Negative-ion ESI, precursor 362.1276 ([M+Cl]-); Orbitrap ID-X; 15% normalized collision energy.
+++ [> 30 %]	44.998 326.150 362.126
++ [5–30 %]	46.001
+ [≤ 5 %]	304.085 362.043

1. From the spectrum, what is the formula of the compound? C18H21N3O3
2. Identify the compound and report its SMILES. O=C(Nc1ccccc1)c1ccc(=O)n(CCN2CCOCC2)c1
3. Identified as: 1-[2-(MORPHOLIN-4-YL)ETHYL]-6-OXO-N-PHENYL-1,6-DIHYDROPYRIDINE-3-CARBOXAMIDE
